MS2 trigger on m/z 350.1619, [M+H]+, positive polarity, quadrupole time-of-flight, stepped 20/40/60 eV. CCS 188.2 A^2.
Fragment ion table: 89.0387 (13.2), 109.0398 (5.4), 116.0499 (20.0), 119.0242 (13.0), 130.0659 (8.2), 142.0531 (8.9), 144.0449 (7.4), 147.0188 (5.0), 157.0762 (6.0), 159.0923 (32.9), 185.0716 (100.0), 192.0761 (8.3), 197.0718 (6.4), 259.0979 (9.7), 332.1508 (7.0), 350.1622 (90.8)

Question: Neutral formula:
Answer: C19H19N5O2
Question: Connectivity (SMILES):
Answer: Cc1cc(C(=O)Nc2cccc(C(=O)N(C)C)n2)nn1-c1ccccc1
